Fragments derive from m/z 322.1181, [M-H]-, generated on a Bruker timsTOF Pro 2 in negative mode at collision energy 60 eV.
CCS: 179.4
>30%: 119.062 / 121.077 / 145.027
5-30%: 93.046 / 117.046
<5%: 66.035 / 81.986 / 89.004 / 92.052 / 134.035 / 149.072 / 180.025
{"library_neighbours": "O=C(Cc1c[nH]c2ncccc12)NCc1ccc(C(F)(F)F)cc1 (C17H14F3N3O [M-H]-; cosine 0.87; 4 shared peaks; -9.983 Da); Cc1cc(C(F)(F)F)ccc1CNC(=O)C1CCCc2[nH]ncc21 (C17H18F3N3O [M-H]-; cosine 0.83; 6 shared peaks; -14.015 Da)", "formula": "C16H16F3N3O", "precursor_ion": "C16H15F3N3O-", "smiles": "O=C(NCc1ccc(C(F)(F)F)cc1)c1[nH]nc2c1CCCC2", "name": "N-{[4-(trifluoromethyl)phenyl]methyl}-4,5,6,7-tetrahydro-2H-indazole-3-carboxamide"}
